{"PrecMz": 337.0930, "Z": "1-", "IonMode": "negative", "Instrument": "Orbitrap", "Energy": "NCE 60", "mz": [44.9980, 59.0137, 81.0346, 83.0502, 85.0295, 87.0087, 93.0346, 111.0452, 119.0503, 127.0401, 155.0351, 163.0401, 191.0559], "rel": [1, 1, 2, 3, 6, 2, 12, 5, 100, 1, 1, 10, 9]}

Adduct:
[M-H]-
Formula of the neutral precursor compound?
C16H18O8
Compound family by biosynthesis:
Shikimates and Phenylpropanoids > Phenylpropanoids (C6-C3)
Report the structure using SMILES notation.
O=C(C=Cc1ccc(O)cc1)OC1CC(O)(C(=O)O)CC(O)C1O
Name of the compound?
3-p-coumaroylquinic acid
From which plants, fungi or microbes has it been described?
Prunus avium, Hypericum perforatum, among others
